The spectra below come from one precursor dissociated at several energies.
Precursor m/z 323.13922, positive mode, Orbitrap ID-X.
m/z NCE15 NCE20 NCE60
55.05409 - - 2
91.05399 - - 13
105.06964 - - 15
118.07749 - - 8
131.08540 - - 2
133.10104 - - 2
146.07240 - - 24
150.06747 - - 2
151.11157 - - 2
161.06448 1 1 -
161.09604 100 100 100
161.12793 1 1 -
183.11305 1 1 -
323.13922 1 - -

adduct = [M+H]+
fragments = 161.09604 C11H13O+, 146.07240 C10H10O+, 91.05399 C7H7+
formula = C19H18N2O3
smiles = CC(C)(C)c1ccc(C(=O)NN2C(=O)c3ccccc3C2=O)cc1
